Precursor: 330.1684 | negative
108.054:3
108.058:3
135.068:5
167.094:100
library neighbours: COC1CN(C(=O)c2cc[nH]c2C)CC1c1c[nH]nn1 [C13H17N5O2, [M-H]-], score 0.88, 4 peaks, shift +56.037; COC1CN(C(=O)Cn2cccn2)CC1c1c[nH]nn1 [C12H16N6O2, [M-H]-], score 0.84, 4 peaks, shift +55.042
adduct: [M-H]-
formula: C15H21N7O2
fragments: 167.094 C7H11N4O-; 135.068 C6H7N4-; 108.058 C5H6N3-
smiles: COC1CN(C(=O)Nc2cncc(N(C)C)c2)CC1c1c[nH]nn1
name: rac-(3R,4R)-N-[5-(dimethylamino)pyridin-3-yl]-3-methoxy-4-(1H-1,2,3-triazol-4-yl)pyrrolidine-1-carboxamide
instrument: Bruker timsTOF Pro 2
collision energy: 40 eV
ccs: 203.5
